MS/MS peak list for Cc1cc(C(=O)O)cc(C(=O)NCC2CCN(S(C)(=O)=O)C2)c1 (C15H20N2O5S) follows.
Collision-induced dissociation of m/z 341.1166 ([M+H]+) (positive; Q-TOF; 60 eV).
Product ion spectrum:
dominant (> 30 %): [77.039,79.054,107.050,135.045,163.039]
intermediate (5–30 %): [82.065]
